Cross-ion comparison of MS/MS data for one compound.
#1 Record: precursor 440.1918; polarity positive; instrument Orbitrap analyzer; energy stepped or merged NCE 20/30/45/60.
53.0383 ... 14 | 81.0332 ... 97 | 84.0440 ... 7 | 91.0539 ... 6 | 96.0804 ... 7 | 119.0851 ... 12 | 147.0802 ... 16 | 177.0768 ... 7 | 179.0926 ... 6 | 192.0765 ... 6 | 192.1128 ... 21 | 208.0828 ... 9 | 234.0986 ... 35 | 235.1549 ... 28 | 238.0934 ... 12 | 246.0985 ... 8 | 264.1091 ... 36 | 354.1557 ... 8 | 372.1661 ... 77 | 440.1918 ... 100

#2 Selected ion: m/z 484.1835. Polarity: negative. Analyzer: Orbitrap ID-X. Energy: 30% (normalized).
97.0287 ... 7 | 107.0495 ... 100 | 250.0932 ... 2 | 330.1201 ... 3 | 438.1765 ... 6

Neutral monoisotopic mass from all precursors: 439.1845 from 440.1918 as [M+H]+, 439.1853 from 484.1835 as [M+HCOO]-.
Formula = C22H25N5O5
Fragments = from the [M+H]+ precursor, 372.1661 C18H22N5O4+, 264.1091 C11H14N5O3+, 234.0986 C10H12N5O2+, 147.0802 C10H11O+, 81.0332 C5H5O+
Smiles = Cc1ccccc1OCC(O)Cn1c(NCc2ccco2)nc2c1c(=O)n(C)c(=O)n2C
